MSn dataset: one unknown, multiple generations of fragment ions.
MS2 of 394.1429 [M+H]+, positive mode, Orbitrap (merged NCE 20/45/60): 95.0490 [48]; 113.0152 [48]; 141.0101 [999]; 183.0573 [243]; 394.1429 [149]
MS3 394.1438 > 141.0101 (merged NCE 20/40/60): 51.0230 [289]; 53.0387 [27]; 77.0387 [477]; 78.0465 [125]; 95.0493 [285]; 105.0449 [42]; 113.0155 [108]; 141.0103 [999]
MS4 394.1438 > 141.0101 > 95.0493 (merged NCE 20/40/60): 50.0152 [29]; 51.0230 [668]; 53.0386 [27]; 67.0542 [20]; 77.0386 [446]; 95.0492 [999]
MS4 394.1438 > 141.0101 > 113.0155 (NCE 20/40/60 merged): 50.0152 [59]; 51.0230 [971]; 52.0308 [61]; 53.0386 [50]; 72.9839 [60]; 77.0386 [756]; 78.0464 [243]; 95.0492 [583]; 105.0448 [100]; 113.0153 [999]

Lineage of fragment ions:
C21H21ClN5O+ -(C14H15N5)-> C7H6ClO+ -(CO)-> C6H6Cl+
{"formula": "C21H20ClN5O", "smiles": "CC(C)Oc1cc(Cl)ccc1CNc1cc(-c2ccccc2)nc2ncnn12"}
